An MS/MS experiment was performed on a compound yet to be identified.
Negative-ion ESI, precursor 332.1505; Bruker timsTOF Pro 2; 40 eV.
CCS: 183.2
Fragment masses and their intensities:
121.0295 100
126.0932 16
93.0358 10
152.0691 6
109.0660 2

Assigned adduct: [M-H]-. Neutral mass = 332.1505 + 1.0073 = 333.1578 Da.
Of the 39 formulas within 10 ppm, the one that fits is C18H23NO5 (+0.5 ppm, RDBE 8).
Product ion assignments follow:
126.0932 C7H12NO-, loss of C11H10O4
121.0295 C7H5O2-, loss of C11H17NO3
93.0358 C6H5O-, loss of C12H17NO4
These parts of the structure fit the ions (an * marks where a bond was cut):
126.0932 *NC(=O)C1CCCC(*)C1
Final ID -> O=C(O)C1CCCC(C(=O)NCCc2ccc3c(c2)OCCO3)C1 | C18H23NO5
